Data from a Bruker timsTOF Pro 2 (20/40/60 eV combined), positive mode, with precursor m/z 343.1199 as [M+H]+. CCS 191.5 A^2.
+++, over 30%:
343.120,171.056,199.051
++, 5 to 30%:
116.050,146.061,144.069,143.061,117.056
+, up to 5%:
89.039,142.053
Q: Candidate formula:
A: C20H14N4O2
Q: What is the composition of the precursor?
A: C20H15N4O2+
Q: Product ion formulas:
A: 199.051 C11H7N2O2+; 171.056 C10H7N2O+; 144.069 C9H8N2+; 143.061 C9H7N2+
Q: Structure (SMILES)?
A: O=C(Nc1cccc2ncccc12)c1cccc(Oc2cnccn2)c1
